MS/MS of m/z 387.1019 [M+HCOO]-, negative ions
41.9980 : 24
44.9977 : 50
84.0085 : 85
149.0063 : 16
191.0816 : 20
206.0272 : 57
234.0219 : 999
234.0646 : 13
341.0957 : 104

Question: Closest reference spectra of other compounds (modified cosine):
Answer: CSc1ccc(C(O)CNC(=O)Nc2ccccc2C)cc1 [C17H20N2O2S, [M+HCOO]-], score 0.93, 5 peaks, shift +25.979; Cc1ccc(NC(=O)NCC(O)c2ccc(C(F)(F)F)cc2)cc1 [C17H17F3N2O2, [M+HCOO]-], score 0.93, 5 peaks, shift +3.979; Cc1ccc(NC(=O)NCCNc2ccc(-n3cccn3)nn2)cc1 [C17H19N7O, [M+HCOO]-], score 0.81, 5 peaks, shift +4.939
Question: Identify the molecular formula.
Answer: C18H18N2O3S
Question: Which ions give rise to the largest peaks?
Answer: 341.0957 C18H17N2O3S-, 234.0219 C11H8NO3S-, 206.0272 C10H8NO2S-, 84.0085 C3H2NO2-
Question: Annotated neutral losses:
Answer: CH2O2 (formic acid from the adduct) to 341.0957
Question: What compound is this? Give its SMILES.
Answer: Cc1ccccc1NC(=O)NCC(O)c1ccc(-c2ccco2)s1
Question: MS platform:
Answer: Orbitrap ID-X
Question: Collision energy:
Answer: NCE 20%
